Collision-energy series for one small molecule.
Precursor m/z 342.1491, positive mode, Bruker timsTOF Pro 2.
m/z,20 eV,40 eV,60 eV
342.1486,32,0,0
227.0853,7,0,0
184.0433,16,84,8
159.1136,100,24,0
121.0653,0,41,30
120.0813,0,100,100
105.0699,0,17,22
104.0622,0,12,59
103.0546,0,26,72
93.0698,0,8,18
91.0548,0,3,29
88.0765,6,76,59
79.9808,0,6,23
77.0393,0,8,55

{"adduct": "[M+H]+", "fragments": "184.0433 C8H10NO2S+; 159.1136 C7H15N2O2+; 105.0699 C8H9+; 104.0622 C8H8+; 103.0546 C8H7+; 91.0548 C7H7+; 88.0765 C4H10NO+; 79.9808 H2NO2S+", "formula": "C15H23N3O4S", "smiles": "CC(c1ccc(S(N)(=O)=O)cc1)N(C)CC(=O)N1CCOCC1"}
